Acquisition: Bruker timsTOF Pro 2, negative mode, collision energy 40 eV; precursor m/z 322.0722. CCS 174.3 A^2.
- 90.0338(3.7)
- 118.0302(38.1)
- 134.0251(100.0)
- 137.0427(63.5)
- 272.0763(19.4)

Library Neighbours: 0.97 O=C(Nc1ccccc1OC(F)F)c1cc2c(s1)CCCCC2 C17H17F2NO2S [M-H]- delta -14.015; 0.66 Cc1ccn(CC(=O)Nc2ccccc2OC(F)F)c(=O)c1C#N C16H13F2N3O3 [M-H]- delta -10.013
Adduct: [M-H]-
Formula: C16H15F2NO2S
Fragments: 272.0763 C15H14NO2S-; 137.0427 C8H9S-; 134.0251 C7H4NO2-; 118.0302 C7H4NO-; 90.0338 C6H4N-
Groups: amide; benzene ring; thiophene
Smiles: O=C(Nc1ccccc1OC(F)F)c1cc2c(s1)CCCC2
